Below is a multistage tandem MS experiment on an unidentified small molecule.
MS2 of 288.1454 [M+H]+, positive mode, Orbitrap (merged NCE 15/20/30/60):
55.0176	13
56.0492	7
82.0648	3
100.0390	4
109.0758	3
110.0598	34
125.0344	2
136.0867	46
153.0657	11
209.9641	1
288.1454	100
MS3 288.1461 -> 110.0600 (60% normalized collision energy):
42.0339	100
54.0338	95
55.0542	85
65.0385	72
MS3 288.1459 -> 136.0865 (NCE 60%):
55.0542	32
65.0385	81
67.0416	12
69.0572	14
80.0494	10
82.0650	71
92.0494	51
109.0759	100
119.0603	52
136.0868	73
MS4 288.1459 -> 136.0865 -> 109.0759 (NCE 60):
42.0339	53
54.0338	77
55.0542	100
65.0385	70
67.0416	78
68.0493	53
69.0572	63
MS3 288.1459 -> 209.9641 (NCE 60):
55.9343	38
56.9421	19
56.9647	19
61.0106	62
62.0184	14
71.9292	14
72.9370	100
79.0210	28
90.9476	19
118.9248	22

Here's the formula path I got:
C14H18N5O2+ -(C7H8N2O2)-> C7H10N3+ -(CHN)-> C6H9N2+
formula	C14H17N5O2
smiles	CCn1cc(CNc2ncnc3c2CCC3)c(=O)[nH]c1=O
name	5-[({5H,6H,7H-cyclopenta[d]pyrimidin-4-yl}amino)methyl]-1-ethyl-1,2,3,4-tetrahydropyrimidine-2,4-dione
